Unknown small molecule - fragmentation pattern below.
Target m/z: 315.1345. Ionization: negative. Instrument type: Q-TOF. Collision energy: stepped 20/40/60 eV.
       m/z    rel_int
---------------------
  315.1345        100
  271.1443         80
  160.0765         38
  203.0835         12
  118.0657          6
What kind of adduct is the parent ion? [M-H]-
Identify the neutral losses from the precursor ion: CO2 (carbon dioxide) to 271.1443
What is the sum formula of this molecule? C17H20N2O4
Best-matching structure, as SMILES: CC(=O)N1CCc2cc(C(=O)N3CCC(C)(C(=O)O)C3)ccc21
